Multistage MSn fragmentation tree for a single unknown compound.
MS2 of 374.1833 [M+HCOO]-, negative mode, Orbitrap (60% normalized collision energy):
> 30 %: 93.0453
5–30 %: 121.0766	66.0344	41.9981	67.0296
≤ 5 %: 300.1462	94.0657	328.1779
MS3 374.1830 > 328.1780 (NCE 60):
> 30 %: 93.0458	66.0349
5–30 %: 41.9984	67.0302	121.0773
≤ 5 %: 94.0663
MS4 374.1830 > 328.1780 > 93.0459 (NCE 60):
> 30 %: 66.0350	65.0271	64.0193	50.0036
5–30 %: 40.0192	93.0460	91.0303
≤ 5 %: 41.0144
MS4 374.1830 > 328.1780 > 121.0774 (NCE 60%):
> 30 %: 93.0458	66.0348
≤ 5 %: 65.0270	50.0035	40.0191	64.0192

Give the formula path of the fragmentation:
C18H24N5O4- -(CH2O2)-> C17H22N5O2- -(C12H17N3O2)-> C5H5N2-
C18H24N5O4- -(CH2O2)-> C17H22N5O2- -(C10H13N3O2)-> C7H9N2-
{"formula": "C17H23N5O2", "smiles": "c1cnn(CC2CC(O)C(NC(=O)c3[nH]ncc3C3CCC3)C2)c1"}
